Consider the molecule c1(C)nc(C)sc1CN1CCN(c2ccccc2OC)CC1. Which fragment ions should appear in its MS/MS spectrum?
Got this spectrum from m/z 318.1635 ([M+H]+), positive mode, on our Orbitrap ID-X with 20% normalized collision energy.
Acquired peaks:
126.0369:100 191.1176:24 192.1255:6 193.1333:31 318.1631:19
